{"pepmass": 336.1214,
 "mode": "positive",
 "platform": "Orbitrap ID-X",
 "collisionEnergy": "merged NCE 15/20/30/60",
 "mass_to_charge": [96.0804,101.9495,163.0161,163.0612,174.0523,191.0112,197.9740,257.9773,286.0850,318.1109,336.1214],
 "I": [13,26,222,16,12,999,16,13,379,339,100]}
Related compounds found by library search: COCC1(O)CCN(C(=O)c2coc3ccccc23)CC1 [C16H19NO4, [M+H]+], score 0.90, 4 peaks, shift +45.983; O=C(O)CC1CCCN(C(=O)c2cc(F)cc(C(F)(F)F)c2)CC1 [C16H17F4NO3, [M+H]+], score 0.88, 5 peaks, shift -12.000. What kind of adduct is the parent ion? [M+H]+. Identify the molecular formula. C15H17F4NO3. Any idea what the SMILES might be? C(=O)(c1cc(C(F)(F)F)ccc1F)N1CCC(O)(COC)CC1.
